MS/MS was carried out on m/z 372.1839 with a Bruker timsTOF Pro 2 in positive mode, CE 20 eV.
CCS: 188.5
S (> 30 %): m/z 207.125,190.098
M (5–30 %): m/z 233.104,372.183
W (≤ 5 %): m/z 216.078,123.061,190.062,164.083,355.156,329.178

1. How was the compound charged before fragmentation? [M+H]+
2. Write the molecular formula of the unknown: C19H22FN5O2
3. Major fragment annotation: 233.104 C11H13N4O2+
4. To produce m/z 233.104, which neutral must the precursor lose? C8H10FN
5. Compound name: 4-(3-carbamoylpyridin-2-yl)-N-[(3-fluoro-4-methylphenyl)methyl]piperazine-1-carboxamide
6. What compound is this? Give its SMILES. Cc1ccc(CNC(=O)N2CCN(c3ncccc3C(N)=O)CC2)cc1F
